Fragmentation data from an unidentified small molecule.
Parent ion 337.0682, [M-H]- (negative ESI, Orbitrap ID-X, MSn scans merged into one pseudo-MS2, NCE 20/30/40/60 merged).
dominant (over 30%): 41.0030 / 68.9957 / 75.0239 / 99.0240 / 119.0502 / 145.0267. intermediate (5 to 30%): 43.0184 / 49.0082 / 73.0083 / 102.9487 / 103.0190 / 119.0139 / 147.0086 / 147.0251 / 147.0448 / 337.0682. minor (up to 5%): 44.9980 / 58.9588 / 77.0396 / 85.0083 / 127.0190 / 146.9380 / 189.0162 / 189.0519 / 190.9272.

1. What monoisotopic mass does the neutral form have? 338.0766
2. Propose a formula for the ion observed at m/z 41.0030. C2HO-
3. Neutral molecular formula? C17H13F3O4
4. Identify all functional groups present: carboxylic acid, ester, benzene ring, trifluoromethyl
5. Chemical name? 2-((1-(2-(trifluoromethyl)phenyl)ethoxy)carbonyl)benzoic acid
6. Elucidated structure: CC(OC(=O)c1ccccc1C(=O)O)c1ccccc1C(F)(F)F
